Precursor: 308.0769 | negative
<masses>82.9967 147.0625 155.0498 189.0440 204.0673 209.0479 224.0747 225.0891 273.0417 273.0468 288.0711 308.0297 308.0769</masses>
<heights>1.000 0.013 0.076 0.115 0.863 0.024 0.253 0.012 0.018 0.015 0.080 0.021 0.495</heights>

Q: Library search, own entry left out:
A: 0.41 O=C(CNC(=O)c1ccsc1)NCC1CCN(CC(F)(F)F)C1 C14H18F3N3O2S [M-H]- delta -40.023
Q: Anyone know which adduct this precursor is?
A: [M-H]-
Q: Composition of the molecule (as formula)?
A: C15H16FNO3S
Q: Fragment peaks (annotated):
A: 288.0711 C15H14NO3S-, 204.0673 C11H10NO3-, 189.0440 C10H7NO3-
Q: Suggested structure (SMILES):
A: COc1cc(F)c(C(C)NC(=O)c2cccs2)cc1OC
Q: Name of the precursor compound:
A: N-[1-(2-fluoro-4,5-dimethoxyphenyl)ethyl]thiophene-2-carboxamide
Q: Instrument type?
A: Bruker timsTOF Pro 2
Q: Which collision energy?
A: 20 eV
Q: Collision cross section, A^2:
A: 173.1
